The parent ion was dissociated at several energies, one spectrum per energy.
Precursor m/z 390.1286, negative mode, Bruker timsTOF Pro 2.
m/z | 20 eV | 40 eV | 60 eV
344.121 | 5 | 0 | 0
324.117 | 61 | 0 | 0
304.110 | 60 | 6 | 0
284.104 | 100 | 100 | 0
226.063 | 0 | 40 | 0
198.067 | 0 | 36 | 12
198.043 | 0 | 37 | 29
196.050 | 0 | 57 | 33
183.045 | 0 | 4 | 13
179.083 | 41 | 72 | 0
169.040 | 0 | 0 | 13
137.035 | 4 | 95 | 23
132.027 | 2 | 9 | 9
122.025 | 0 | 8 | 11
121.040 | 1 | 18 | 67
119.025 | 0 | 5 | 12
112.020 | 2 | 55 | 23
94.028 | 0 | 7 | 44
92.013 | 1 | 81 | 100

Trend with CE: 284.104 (C15H14N3O3-) dominant early, 92.013 (C5H2NO-) dominant late.
{"adduct": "[M+HCOO]-", "formula": "C15H18F3N3O3", "smiles": "CC(C)Oc1ncccc1C(=O)N1CC(C(N)=O)C(C(F)(F)F)C1", "name": "(3S,4S)-1-[2-(propan-2-yloxy)pyridine-3-carbonyl]-4-(trifluoromethyl)pyrrolidine-3-carboxamide"}
